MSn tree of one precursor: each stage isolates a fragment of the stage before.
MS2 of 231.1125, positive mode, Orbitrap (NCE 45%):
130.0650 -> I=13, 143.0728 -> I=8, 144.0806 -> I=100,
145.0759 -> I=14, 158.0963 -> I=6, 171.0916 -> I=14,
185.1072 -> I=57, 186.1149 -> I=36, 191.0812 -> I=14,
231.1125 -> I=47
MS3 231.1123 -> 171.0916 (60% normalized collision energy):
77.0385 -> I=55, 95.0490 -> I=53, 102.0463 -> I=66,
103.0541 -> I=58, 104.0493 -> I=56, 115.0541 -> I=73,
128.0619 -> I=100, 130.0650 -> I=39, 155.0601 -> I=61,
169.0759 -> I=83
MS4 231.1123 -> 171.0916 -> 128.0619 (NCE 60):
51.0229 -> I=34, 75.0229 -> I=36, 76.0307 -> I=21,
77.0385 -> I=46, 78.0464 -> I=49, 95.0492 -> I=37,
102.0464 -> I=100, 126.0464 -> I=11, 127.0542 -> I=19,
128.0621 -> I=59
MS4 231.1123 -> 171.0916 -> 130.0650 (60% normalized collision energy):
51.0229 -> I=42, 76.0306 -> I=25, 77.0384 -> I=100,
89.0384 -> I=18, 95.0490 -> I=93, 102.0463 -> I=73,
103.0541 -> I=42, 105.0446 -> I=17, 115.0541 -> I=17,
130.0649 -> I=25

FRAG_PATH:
C13H15N2O2+ -(C2H4O2)-> C11H11N2+ -(CH3N2)-> C10H8+
C13H15N2O2+ -(C2H4O2)-> C11H11N2+ -(C2H3N)-> C9H8N+
Question: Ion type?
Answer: [M+H]+
Question: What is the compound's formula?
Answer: C13H14N2O2
Question: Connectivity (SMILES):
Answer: Cc1cc(C)n(-c2ccc(CC(=O)O)cc2)n1
